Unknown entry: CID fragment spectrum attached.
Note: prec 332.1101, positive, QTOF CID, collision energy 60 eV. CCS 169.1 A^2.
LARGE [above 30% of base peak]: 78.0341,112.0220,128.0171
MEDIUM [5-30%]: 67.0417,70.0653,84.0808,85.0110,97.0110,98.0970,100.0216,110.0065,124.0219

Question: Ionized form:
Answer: [M+H]+
Question: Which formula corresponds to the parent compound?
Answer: C13H21N3O3S2
Question: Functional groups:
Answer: amide, secondary amine, sulfonamide, pyrrolidine, thiophene
Question: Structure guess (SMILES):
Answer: CNCC1CCCN1S(=O)(=O)c1ccc(CNC(C)=O)s1
